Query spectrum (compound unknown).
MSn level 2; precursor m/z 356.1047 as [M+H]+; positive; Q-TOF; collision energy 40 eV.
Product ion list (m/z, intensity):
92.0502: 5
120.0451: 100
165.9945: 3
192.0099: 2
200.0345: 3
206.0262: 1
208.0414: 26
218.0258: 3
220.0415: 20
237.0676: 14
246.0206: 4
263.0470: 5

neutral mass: 355.0966
precursor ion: C16H17F3N3OS+
fragments: 263.0470 C10H10F3N2OS+, 246.0206 C10H7F3NOS+, 237.0676 C9H12F3N2S+, 220.0415 C9H9F3NS+, 218.0258 C9H7F3NS+, 208.0414 C8H9F3NS+, 200.0345 C9H8F2NS+, 120.0451 C7H6NO+
formula: C16H16F3N3OS
rdbe: 9
groups: amide, pyridine, piperidine, thiazole, trifluoromethyl
smiles: O=C(Cc1ccncc1)N1CCCC(c2nc(C(F)(F)F)cs2)C1
